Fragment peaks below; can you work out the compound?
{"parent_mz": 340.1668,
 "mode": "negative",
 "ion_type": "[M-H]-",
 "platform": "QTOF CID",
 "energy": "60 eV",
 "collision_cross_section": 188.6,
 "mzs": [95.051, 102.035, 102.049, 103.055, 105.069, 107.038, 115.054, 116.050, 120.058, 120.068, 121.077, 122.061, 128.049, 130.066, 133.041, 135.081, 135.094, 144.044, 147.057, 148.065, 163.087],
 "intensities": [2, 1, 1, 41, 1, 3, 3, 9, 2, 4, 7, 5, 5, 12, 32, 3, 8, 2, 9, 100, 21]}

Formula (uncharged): C19H23N3O3. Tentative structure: Cc1nn(C)c(C)c1C(C)C(=O)N1CCc2cccc(C(=O)O)c2C1. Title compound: 2-[2-(1,3,5-trimethyl-1H-pyrazol-4-yl)propanoyl]-1,2,3,4-tetrahydroisoquinoline-8-carboxylic acid.
